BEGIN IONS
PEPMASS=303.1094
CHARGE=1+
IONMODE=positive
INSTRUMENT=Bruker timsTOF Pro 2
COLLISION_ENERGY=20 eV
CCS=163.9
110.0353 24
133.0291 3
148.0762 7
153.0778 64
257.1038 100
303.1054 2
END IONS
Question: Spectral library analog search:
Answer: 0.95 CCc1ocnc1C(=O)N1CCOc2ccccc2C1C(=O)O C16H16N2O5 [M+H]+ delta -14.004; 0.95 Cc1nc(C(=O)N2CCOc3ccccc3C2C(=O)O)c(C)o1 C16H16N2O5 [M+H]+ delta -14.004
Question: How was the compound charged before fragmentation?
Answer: [M+H]+
Question: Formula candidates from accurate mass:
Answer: C14H14N4O4 (+2.0 ppm), C12H19FN4S2 (-4.6 ppm), C10H22O8S (-4.7 ppm), C16H21Cl2F (+5.6 ppm); 47 CHNOPSFCl formulas within 10 ppm
Question: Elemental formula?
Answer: C14H14N4O4
Question: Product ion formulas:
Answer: 257.1038 C13H13N4O2+; 153.0778 C6H9N4O+; 148.0762 C9H10NO+; 110.0353 C4H4N3O+
Question: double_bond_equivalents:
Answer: 10
Question: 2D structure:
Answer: n1(C)ncc(C(=O)N2CCOc3ccccc3C2C(=O)O)n1
